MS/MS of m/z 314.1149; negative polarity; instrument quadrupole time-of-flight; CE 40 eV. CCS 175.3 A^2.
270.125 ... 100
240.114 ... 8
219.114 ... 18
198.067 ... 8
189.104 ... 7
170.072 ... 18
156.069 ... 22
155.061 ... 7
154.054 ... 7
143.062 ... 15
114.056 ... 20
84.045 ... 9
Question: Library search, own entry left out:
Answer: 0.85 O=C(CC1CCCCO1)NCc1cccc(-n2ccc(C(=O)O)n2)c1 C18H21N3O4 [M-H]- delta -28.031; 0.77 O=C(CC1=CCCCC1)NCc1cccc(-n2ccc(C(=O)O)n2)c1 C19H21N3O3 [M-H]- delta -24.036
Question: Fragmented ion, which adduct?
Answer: [M-H]-
Question: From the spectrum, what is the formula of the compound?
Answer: C16H17N3O4
Question: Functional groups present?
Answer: carboxylic acid, amide, benzene ring, pyrazole
Question: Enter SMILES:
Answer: O=C(O)c1ccn(-c2cccc(CNC(=O)C3CCCO3)c2)n1
